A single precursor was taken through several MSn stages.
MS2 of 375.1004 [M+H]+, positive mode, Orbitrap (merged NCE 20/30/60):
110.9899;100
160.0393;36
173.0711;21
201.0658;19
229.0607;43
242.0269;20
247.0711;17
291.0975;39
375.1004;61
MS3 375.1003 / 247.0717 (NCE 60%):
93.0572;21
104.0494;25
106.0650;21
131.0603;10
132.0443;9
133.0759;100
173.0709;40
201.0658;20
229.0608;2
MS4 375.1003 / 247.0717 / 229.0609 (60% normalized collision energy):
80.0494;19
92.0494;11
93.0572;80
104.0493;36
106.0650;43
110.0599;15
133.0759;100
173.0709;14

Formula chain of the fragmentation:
C18H19N2O5S+, minus C6H8OS gives C12H11N2O4+, minus H2O gives C12H9N2O3+
FORMULA	C18H18N2O5S
SMILES	O=C(C1=C(O)C(=O)N(CCOCCO)C1c1ccccn1)c1cccs1
